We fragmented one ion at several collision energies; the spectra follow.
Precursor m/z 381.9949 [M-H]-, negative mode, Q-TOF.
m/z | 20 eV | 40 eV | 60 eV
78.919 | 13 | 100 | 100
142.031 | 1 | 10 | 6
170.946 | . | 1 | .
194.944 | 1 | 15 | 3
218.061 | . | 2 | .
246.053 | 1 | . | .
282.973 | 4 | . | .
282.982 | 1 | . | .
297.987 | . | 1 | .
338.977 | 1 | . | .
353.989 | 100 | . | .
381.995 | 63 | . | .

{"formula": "C16H10BrN5O2", "smiles": "O=C(Nc1cccc(-c2nnn[nH]2)c1)c1cc2cc(Br)ccc2o1", "name": "5-bromo-N-[3-(1H-1,2,3,4-tetrazol-5-yl)phenyl]-1-benzofuran-2-carboxamide"}
